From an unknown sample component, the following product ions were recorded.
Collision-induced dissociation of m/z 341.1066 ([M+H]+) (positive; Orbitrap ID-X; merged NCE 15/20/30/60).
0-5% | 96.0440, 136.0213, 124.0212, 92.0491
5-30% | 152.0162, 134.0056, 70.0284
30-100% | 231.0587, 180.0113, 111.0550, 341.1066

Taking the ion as [M+H]+, the neutral mass is 341.1066 - 1.0073 = 340.0993 Da.
Accurate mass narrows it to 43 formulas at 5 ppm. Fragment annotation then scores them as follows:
C17H16N4O2S -0.2 ppm, 100%
C9H18ClFN8OS -1.1 ppm, 95%
C14H17FN4O3S -3.6 ppm, 100%
Tied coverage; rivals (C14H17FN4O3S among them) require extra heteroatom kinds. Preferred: C17H16N4O2S, -0.2 ppm, RDBE 12.
Explained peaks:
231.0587 C12H11N2OS+, loss of C5H6N2O
134.0056 C7H4NS+, loss of C10H13N3O2
111.0550 C5H7N2O+, loss of C12H10N2OS
96.0440 C5H6NO+, loss of C12H11N3OS
70.0284 C3H4NO+, loss of C14H13N3OS
Explained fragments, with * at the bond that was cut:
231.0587 *C1CCN(C(=O)c2nc3ccccc3s2)C1
134.0056 *c1nc2ccccc2s1
111.0550 *Oc1ccnc(C)n1
96.0440 *C(=O)N1CCC(*)C1
What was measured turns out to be Cc1nccc(OC2CCN(C(=O)c3nc4ccccc4s3)C2)n1, i.e. C17H16N4O2S.
Without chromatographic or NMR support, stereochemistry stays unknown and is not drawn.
